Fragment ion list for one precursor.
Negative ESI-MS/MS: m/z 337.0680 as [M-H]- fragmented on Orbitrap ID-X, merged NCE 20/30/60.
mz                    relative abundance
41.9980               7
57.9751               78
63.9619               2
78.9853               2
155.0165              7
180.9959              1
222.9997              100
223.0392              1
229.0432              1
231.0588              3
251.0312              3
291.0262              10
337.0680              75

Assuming [M-H]-, what neutral mass results? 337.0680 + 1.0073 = 338.0753 Da.
Considering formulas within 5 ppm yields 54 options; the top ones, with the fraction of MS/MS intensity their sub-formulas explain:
C9H19N6O2PS2 +1.3 ppm, 100%
C12H16F2N2O5S +1.4 ppm, 98%
C15H18N2O3S2 -1.8 ppm, 99%
Tied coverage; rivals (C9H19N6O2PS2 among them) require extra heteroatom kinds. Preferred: C15H18N2O3S2, -1.8 ppm, RDBE 8.
Here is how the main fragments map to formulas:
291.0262 C13H11N2O2S2-, loss of ethanol (C2H6O)
251.0312 C11H11N2OS2-, loss of C4H6O2
222.9997 C9H7N2OS2-, loss of C6H10O2
41.9980 CNO-, loss of C14H17NO2S2; cyanate
Fragment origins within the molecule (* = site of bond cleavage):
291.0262 *C(=O)CCCSc1nc2sc3c(c2c(=O)[nH]1)CCC3
251.0312 *CCSc1nc2sc3c(c2c(=O)[nH]1)CCC3
222.9997 *Sc1nc2sc3c(c2c(=O)[nH]1)CCC3
These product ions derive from CCOC(=O)CCCSc1nc2sc3c(c2c(=O)[nH]1)CCC3, molecular formula C15H18N2O3S2.
